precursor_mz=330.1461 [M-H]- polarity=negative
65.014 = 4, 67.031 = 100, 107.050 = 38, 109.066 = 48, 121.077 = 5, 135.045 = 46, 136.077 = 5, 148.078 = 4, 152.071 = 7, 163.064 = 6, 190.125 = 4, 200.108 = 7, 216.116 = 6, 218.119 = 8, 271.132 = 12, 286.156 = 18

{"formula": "C17H21N3O4", "smiles": "C1CC(n2cc(C(=O)O)cn2)CCN1C(=O)c1ccoc1C(C)C", "instrument": "Bruker timsTOF Pro 2", "collision_energy": "40 eV", "ccs": "196.7"}
